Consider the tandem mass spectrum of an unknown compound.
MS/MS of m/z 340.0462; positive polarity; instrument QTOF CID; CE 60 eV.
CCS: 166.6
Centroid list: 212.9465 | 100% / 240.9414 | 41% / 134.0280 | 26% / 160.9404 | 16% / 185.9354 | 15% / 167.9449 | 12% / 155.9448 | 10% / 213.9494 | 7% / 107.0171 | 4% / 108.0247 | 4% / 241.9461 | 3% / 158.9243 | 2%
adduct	[M+H]+
formula	C14H15BrFN3O
smiles	CC1(C)CCN(C(=O)c2nc3ccc(Br)cn3c2F)C1
name	1-{6-bromo-3-fluoroimidazo[1,2-a]pyridine-2-carbonyl}-3,3-dimethylpyrrolidine
